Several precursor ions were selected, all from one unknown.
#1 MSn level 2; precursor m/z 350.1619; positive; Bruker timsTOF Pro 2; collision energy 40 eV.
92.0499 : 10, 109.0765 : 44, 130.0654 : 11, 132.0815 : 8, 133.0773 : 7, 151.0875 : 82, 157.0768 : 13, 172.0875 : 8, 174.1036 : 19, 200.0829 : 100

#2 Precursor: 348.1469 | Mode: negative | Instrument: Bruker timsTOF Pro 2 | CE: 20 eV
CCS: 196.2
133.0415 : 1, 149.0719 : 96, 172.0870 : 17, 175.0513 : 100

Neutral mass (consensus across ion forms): 349.1546 from 350.1619 as [M+H]+; 349.1542 from 348.1469 as [M-H]-
So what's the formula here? C19H19N5O2
Key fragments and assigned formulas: from the [M-H]- precursor, 175.0513 C9H7N2O2-, 172.0870 C10H10N3-, 149.0719 C8H9N2O-
Annotation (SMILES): c1ccccc1-n1cc(C)c(NC(=O)Nc2ccc(NC(C)=O)cc2)n1
